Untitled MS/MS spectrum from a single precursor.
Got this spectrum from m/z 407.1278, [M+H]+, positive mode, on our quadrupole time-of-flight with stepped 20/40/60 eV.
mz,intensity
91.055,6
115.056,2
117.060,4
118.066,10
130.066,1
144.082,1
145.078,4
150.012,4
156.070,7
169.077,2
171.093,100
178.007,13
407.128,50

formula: C22H19ClN4O2
smiles: Cc1onc(-c2ccccc2Cl)c1C(=O)NC(C)c1nccn1-c1ccccc1
